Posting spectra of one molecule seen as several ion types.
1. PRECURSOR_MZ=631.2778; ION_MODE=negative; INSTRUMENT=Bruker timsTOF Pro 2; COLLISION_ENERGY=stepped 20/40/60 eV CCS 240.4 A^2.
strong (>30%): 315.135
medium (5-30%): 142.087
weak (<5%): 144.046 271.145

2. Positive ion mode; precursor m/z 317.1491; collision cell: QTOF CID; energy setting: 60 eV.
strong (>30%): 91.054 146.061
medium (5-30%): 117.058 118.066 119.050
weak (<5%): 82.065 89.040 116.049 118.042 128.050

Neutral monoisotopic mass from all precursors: 316.1425 from 631.2778 as [2M-H]-, 316.1418 from 317.1491 as [M+H]+.
FORMULA: C17H20N2O4
FRAGMENTS: from the [M+H]+ precursor, 146.061 C9H8NO+, 119.050 C8H7O+, 118.066 C8H8N+, 117.058 C8H7N+, 91.054 C7H7+
NAME: 2-{1-[2-(1-oxo-2,3-dihydro-1H-isoindol-2-yl)acetyl]piperidin-4-yl}acetic acid
SMILES: C1(=O)c2ccccc2CN1CC(=O)N1CCC(CC(=O)O)CC1
